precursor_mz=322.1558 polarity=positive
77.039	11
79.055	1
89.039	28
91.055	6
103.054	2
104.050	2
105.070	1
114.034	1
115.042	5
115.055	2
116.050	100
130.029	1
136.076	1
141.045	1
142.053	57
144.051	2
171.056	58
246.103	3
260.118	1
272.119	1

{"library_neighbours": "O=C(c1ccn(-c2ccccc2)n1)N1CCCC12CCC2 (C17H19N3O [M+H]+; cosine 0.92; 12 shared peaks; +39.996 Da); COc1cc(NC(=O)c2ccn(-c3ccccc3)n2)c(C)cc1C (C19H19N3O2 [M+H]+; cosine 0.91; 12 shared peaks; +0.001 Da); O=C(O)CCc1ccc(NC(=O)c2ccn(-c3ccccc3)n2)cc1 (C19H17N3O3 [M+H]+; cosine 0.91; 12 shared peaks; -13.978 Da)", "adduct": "[M+H]+", "candidate_formulas": "C12H24F4NO2P (+1.4 ppm), C19H19N3O2 (+2.5 ppm), C11H23F4N3OS (-4.0 ppm), C11H23N5O4S (+4.5 ppm), C12H16FN9O (+7.3 ppm); 33 CHNOPSFCl formulas within 10 ppm", "formula": "C19H19N3O2", "fragments": "171.056 C10H7N2O+, 142.053 C9H6N2+, 116.050 C8H6N+, 115.042 C8H5N+, 91.055 C7H7+, 89.039 C7H5+, 77.039 C6H5+", "rdbe": "12", "name": "N-(4-methoxy-2,5-dimethylphenyl)-1-phenyl-1H-pyrazole-3-carboxamide", "smiles": "COc1cc(C)c(NC(=O)c2ccn(-c3ccccc3)n2)cc1C", "instrument": "Bruker timsTOF Pro 2", "collision_energy": "60 eV"}
